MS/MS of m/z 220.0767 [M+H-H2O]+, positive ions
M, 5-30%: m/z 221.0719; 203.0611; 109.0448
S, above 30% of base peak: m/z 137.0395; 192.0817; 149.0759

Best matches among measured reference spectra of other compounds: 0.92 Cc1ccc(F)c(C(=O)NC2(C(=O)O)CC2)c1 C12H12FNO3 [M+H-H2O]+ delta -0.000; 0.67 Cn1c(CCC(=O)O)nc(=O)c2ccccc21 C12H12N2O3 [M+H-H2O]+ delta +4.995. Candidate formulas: C10H14F3NS (+0.4 ppm), C12H12FNO3 (-0.6 ppm), C7H13ClFN5O (+3.0 ppm), C15H11NO2 (+4.3 ppm), C7H12F5NO2 (+4.9 ppm); 8 CHNOPSFCl formulas within 5 ppm. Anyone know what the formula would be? C12H12FNO3. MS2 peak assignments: 192.0817 C11H11FNO+, 137.0395 C8H6FO+, 109.0448 C7H6F+. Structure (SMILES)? Cc1cc(F)cc(C(=O)NC2(C(=O)O)CC2)c1. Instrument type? Orbitrap ID-X. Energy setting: NCE 30%.
